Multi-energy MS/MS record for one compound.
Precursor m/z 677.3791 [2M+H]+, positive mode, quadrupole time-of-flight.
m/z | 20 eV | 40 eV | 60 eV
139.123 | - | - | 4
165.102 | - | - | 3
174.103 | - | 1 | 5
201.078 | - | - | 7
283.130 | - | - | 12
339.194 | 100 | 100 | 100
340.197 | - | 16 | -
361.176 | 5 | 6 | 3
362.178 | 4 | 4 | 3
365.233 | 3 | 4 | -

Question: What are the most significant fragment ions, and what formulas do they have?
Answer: 339.194 C18H23N6O+; 283.130 C14H15N6O+
Question: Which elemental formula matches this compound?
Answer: C18H22N6O
Question: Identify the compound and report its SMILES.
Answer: c1c(NC(=O)c2cnn(CC(C)C)c2C)cccc1-c1nncn1C
